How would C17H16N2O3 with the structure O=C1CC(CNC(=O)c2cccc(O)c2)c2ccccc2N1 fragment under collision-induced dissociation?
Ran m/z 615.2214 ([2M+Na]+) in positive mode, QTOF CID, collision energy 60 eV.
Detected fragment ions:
abundant [>30%]	145.077 [C9H9N2+] / 319.105 [C17H16N2NaO3+]
less abundant [5-30%]	146.075 / 160.076 [C10H10NO+] / 175.076
low abundance [<5%]	104.049 [C7H6N+] / 127.037 / 175.085
